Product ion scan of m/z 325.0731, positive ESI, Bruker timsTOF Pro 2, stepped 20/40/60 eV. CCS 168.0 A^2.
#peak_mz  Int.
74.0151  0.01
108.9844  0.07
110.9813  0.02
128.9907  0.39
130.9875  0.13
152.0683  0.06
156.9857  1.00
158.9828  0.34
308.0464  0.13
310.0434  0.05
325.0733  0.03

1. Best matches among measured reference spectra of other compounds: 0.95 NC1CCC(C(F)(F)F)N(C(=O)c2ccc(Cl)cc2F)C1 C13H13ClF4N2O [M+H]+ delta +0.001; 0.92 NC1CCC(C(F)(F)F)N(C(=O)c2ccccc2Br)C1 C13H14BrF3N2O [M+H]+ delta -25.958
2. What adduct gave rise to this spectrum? [M+H]+
3. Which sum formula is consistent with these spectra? C13H13ClF4N2O
4. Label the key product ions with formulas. 308.0464 C13H11ClF4NO+, 156.9857 C7H3ClFO+, 152.0683 C6H9F3N+, 128.9907 C6H3ClF+, 108.9844 C6H2Cl+
5. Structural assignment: NC1CCC(C(F)(F)F)N(C(=O)c2cccc(F)c2Cl)C1
